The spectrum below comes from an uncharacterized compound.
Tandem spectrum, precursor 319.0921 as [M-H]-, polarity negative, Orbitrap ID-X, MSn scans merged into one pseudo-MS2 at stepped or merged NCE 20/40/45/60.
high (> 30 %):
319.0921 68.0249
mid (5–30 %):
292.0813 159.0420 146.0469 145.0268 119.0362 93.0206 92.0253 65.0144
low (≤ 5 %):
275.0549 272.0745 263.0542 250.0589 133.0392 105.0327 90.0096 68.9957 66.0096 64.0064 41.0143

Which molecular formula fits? C14H11F3N6
Annotation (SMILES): FC(F)(F)c1cccc(CNc2cc(-n3cncn3)ncn2)c1
Compound: 6-(1H-1,2,4-triazol-1-yl)-N-{[3-(trifluoromethyl)phenyl]methyl}pyrimidin-4-amine
